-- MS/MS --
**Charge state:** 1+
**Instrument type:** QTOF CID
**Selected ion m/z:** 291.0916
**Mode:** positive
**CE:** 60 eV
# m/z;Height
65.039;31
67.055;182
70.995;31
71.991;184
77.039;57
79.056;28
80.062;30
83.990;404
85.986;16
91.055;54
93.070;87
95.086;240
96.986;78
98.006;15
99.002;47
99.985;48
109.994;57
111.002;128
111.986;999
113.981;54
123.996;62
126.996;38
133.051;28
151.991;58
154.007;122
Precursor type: [M+H]+. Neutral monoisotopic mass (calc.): 290.0837. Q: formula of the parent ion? C13H15N4O2S+. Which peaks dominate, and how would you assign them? 154.007 C5H4N3OS+; 151.991 C5H2N3OS+; 123.996 C4H2N3S+; 95.086 C7H11+; 93.070 C7H9+; 83.990 C3H2NS+; 77.039 C6H5+; 67.055 C5H7+. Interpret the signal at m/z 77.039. C6H5+. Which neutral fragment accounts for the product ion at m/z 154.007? C8H11NO. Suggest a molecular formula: C13H14N4O2S. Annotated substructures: amide, thiazole. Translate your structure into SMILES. O=C(NCC12CCCC1C2)c1nnc(-c2cscn2)o1. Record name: rac-N-{[(1R,5R)-bicyclo[3.1.0]hexan-1-yl]methyl}-5-(1,3-thiazol-4-yl)-1,3,4-oxadiazole-2-carboxamide.
